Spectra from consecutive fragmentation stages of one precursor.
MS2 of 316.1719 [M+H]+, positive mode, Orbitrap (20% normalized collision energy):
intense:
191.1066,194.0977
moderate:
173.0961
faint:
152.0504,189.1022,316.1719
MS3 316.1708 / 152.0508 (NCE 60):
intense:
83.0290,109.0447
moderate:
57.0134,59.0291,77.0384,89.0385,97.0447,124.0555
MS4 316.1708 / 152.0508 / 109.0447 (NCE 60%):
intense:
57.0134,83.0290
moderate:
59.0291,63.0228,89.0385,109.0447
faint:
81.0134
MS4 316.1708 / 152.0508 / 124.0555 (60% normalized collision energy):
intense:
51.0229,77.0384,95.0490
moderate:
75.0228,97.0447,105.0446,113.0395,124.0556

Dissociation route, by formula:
C19H23FNO2+, minus C11H16O gives C8H7FNO+, minus CHNO gives C7H6F+
C19H23FNO2+, minus C11H16O gives C8H7FNO+, minus CO gives C7H7FN+
{"formula": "C19H22FNO2", "smiles": "C(CCC(=O)Nc1cccc(F)c1C)c1ccc(OC)cc1C"}
